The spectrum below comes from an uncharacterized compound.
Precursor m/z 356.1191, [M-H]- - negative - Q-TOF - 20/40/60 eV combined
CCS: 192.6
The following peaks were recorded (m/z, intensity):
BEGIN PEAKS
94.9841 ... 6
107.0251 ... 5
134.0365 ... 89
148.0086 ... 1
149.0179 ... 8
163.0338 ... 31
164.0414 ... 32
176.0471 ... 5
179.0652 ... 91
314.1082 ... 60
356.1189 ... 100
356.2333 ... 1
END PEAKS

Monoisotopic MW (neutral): 357.1259. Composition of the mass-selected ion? C17H18N5O2S-. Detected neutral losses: C2H2O (ketene) to 314.1082. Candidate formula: C17H19N5O2S. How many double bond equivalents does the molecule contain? 11. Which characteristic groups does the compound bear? amide, pyridine, thiophene, pyrazole. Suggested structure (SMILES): CC(=O)Nc1ncccc1NC(=O)c1cc2c(C(C)C)nn(C)c2s1.
